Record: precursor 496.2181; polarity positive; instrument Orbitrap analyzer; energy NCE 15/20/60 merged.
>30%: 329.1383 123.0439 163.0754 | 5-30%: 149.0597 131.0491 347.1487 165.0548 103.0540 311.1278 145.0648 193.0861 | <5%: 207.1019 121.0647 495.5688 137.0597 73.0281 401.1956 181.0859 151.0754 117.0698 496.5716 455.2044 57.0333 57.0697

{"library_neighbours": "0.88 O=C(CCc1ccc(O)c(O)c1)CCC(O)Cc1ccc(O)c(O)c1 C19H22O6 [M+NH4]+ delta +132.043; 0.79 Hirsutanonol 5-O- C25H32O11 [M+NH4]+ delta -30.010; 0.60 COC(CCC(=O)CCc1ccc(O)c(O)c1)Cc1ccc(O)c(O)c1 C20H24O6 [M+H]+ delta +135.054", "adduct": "[M+NH4]+", "neutral_mass": "478.1839", "formula": "C24H30O10", "fragments": "347.1487 C19H23O6+, 329.1383 C19H21O5+, 165.0548 C9H9O3+, 163.0754 C10H11O2+, 149.0597 C9H9O2+, 131.0491 C9H7O+, 123.0439 C7H7O2+, 103.0540 C8H7+", "class": "Linear diarylheptanoids", "np_class": "Shikimates and Phenylpropanoids; Diarylheptanoids; Linear diarylheptanoids", "name": "Oregonin", "smiles": "OC1C(O)COC(OC(CCc2ccc(O)c(O)c2)CC(=O)CCc2ccc(O)c(O)c2)C1O", "main_genus": "Alnus"}
